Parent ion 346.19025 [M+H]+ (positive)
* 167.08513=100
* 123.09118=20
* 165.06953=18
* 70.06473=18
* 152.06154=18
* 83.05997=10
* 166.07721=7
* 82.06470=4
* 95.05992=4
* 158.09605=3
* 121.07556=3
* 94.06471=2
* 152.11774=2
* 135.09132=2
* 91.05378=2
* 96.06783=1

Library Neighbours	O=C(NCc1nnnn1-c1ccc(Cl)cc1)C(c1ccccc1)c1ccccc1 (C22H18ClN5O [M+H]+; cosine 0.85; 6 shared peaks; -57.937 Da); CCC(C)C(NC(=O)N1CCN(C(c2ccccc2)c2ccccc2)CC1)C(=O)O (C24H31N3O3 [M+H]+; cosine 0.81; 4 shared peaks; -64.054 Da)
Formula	C22H23N3O
Fragments	167.08513 C13H11+; 165.06953 C13H9+; 123.09118 C7H11N2+
Name	1-{3-[(2-methyl-1H-imidazol-1-yl)methyl]azetidin-1-yl}-2,2-diphenylethan-1-one
Smiles	Cc1nccn1CC1CN(C(=O)C(c2ccccc2)c2ccccc2)C1
Instrument	Orbitrap ID-X
Collision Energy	NCE 60
